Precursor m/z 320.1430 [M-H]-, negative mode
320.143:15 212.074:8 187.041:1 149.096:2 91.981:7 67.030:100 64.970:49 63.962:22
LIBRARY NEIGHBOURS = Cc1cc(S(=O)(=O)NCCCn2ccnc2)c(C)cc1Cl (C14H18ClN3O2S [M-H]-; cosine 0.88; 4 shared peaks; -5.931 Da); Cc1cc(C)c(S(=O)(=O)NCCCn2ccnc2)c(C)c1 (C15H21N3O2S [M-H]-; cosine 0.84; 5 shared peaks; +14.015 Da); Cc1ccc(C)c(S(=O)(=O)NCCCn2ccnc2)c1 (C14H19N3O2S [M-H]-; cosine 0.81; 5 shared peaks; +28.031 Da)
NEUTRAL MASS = 321.1511
CANDIDATE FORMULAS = C16H23N3O2S (-2.6 ppm), C10H22F3N3O5 (-2.7 ppm), C16H20F5N (-4.1 ppm); 17 CHNOPSFCl formulas within 5 ppm
FORMULA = C16H23N3O2S
FRAGMENTS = 212.074 C10H14NO2S-; 91.981 CH2NO2S-; 67.030 C3H3N2-; 64.970 HO2S-; 63.962 O2S-
RDBE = 7
SMILES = Cc1cc(C)c(C)c(S(=O)(=O)NCCCn2ccnc2)c1C
INSTRUMENT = Orbitrap ID-X
COLLISION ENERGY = NCE 45%
